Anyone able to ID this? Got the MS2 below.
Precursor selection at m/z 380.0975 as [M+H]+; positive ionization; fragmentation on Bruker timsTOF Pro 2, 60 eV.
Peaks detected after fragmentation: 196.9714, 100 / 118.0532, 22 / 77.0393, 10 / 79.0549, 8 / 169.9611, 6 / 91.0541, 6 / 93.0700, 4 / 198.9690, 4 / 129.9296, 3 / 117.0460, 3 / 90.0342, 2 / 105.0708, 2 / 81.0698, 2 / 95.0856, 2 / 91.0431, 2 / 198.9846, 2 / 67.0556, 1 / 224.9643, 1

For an [M+H]+ ion, the uncharged species has mass 380.0975 - 1.0073 = 379.0902 Da.
Elemental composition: C17H22BrN3O2, +1.8 ppm, RDBE 8.
Major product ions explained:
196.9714 C7H6BrN2+, loss of C10H17NO2
118.0532 C7H6N2+, loss of C10H17BrNO2
117.0460 C7H5N2+, loss of C10H18BrNO2
93.0700 C7H9+, loss of C10H14BrN3O2
91.0541 C7H7+, loss of C10H16BrN3O2
79.0549 C6H7+, loss of C11H16BrN3O2
77.0393 C6H5+, loss of C11H18BrN3O2
Fragment-to-structure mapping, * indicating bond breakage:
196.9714 *c1nc(C2CC2)ncc1Br
118.0532 *c1cnc(C2CC2)nc1*
117.0460 *c1cnc(C2CC2)nc1*
All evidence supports C17H22BrN3O2 with the connectivity O=C(c1nc(C2CC2)ncc1Br)N1CCCC1C1CCOCC1.
Some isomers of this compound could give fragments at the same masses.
